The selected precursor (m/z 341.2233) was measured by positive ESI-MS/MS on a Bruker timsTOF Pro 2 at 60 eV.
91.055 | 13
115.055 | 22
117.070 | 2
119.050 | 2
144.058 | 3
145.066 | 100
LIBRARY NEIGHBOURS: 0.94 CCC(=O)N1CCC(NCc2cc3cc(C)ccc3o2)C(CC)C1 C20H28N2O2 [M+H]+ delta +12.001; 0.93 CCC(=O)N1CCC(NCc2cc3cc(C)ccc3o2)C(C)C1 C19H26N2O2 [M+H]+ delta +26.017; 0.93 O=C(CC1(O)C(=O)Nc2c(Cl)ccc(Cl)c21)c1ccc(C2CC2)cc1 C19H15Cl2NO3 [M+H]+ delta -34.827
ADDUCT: [M+H]+
CANDIDATE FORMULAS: C20H33ClO2 (-2.6 ppm), C21H28N2O2 (+2.8 ppm), C11H32N8S2 (-9.1 ppm); 30 CHNOPSFCl formulas within 10 ppm
FORMULA: C21H28N2O2
FRAGMENTS: 145.066 C10H9O+, 115.055 C9H7+, 91.055 C7H7+
SMILES: CCC1CN(C(=O)C2CC2)CCC1NCc1cc2cc(C)ccc2o1
